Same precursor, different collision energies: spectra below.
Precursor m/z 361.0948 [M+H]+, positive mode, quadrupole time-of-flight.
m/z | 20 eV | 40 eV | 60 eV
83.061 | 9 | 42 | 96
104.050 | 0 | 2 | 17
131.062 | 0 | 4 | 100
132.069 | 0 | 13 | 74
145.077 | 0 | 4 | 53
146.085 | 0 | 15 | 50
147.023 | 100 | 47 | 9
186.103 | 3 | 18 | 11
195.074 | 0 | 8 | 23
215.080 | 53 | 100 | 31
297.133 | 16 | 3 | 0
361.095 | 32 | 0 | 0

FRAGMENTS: 215.080 C10H10F3N2+, 83.061 C4H7N2+
FORMULA: C14H15F3N4O2S
SMILES: Cn1cnc(S(=O)(=O)N2CCN(CC(F)(F)F)c3ccccc32)c1
